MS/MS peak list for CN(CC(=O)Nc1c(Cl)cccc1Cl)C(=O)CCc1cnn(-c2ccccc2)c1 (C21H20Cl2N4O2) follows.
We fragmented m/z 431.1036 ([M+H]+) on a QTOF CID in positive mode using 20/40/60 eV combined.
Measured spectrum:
104.0503	3
128.0505	5
130.0660	5
145.0770	7
157.0770	77
199.0874	100
242.1294	9
270.1243	66
431.1037	2
CCS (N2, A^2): 189.0
